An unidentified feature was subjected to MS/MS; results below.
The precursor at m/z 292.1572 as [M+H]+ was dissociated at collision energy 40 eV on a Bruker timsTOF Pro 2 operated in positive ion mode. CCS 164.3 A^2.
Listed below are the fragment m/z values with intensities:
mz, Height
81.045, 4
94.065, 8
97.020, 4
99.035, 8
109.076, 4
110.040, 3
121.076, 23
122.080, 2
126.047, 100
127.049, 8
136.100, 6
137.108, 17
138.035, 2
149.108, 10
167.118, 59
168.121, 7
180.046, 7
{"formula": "C14H18FN5O", "groups": "pyrazole; pyrimidine; aryl fluoride", "smiles": "CCn1nccc1C1OCCC1CNc1ncc(F)cn1"}
